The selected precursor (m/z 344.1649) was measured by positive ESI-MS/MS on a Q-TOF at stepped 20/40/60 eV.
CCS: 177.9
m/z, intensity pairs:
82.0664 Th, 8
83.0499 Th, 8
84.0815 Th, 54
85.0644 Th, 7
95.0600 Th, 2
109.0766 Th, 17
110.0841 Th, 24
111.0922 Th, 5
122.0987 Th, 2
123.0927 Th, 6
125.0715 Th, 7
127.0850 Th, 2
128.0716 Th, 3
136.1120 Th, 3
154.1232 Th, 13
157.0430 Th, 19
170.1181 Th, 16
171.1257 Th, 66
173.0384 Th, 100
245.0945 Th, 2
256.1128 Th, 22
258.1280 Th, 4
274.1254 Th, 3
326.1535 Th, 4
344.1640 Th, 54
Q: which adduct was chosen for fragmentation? [M+H]+. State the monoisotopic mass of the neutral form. 343.1566. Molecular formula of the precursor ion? C15H26N3O4S+. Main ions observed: 256.1128 C11H18N3O2S+; 171.1257 C9H17NO2+; 157.0430 C6H9N2OS+; 110.0841 C6H10N2+; 84.0815 C5H10N+. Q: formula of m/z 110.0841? C6H10N2+. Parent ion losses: C4H8O2 (C4H8O2) to 256.1128. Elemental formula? C15H25N3O4S. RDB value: 5. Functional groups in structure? sulfonamide, morpholine, pyrazole. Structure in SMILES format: Cc1nn(C)c(C)c1S(=O)(=O)N1CC(C)(C)OC2(CCOC2)C1.
